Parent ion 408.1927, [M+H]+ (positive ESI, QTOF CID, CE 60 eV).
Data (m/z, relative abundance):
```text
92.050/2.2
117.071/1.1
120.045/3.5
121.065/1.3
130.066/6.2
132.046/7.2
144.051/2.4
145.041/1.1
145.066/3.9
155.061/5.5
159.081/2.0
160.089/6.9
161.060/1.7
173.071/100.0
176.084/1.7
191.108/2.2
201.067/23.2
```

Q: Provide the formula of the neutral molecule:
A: C23H25N3O4
Q: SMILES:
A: COc1ccc(C2CCCN2C(=O)CCc2nc(=O)c3ccccc3[nH]2)cc1OC
